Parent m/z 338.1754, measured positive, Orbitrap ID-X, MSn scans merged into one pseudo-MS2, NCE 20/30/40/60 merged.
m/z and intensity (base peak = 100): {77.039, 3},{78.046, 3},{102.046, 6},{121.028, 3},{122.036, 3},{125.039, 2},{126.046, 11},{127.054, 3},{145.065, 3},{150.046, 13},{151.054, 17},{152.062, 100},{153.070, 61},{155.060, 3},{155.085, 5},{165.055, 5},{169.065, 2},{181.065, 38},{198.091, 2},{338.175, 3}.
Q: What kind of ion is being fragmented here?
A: [M+H]+
Q: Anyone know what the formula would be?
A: C21H23NO3
Q: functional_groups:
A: amide, benzene ring
Q: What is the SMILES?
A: c1(C(=O)NC2CCC3OCCOC3C2)ccc(-c2ccccc2)cc1
